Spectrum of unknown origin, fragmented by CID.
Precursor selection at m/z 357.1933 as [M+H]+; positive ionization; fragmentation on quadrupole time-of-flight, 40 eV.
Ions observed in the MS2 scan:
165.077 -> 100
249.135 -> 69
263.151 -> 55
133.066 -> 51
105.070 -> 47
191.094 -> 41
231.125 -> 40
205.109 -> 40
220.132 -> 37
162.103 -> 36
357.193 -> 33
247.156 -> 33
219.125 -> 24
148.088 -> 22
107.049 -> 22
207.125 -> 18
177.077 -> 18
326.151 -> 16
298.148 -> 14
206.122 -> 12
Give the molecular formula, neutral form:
C19H24N4O3
What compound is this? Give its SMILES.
CNC(=O)c1ccc(N2CC(COc3ccccc3)OC(C)(C)C2)nn1
So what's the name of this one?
6-[2,2-dimethyl-6-(phenoxymethyl)morpholin-4-yl]-N-methylpyridazine-3-carboxamide
